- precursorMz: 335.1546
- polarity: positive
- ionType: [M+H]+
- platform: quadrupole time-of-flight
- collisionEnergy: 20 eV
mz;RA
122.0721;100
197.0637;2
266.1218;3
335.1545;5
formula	C16H22N4O2S
groups	sulfonamide, benzene ring
smiles	CCc1ccc(S(=O)(=O)NC2(c3nnc[nH]3)CCC2)cc1CC
name	3,4-diethyl-N-[1-(4H-1,2,4-triazol-3-yl)cyclobutyl]benzene-1-sulfonamide
